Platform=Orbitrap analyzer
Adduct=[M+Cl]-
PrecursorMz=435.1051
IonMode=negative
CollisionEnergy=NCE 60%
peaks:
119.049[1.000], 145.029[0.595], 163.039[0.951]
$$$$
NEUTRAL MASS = 400.1369
FORMULA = C18H24O10
FRAGMENTS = 163.039 C9H7O3-; 145.029 C9H5O2-; 119.049 C8H7O-
CLASS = Glycerolipids
SMILES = O=C(C=Cc1ccc(O)cc1)OCC(O)COC1OC(CO)C(O)C(O)C1O
NAME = Regaloside A
MAIN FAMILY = Liliaceae
